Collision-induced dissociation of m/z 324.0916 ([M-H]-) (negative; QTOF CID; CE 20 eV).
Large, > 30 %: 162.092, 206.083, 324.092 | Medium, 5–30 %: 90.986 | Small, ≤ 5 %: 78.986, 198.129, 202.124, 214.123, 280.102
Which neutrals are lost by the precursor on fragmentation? CO2 (carbon dioxide) to 280.102
Neutral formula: C15H19NO5S
Which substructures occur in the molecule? carboxylic acid, amide, benzene ring
Connectivity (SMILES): CCCN(C(=O)c1cccc(C(=O)O)c1)C1CCS(=O)(=O)C1
